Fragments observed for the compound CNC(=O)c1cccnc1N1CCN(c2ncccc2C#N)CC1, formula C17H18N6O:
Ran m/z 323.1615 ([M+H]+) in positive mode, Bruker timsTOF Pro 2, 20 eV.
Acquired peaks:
146.0720/16%|173.0716/5%|178.0982/5%|266.1044/2%|274.1097/3%|275.0970/3%|292.1202/100%|323.1620/40%
Ion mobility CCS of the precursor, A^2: 178.1
